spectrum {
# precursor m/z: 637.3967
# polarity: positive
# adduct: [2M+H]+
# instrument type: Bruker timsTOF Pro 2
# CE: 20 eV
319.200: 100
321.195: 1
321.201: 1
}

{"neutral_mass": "318.1943", "formula": "C18H26N2O3", "fragments": "319.200 C18H27N2O3+"}
